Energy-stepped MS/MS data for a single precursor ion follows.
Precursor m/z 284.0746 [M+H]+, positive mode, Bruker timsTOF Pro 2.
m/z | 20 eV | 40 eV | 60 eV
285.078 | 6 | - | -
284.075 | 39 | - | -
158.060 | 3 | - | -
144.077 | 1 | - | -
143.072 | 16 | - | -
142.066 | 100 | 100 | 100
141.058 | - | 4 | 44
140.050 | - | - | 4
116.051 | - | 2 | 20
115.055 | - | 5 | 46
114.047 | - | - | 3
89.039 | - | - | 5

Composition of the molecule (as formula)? C16H13NO2S. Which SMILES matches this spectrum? O=S(=O)(Cc1cccc2cccnc12)c1ccccc1.
